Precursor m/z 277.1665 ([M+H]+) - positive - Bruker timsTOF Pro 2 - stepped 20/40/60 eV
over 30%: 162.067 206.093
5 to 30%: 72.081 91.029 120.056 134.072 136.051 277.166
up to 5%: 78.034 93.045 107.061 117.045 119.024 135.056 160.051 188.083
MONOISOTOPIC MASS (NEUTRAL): 276.1586. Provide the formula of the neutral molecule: C14H20N4O2. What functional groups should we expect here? aniline nitrogen; urea; pyridine; morpholine. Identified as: 3-methyl-N-[2-(morpholin-4-yl)pyridin-3-yl]azetidine-1-carboxamide. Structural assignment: CC1CN(C(=O)Nc2cccnc2N2CCOCC2)C1.
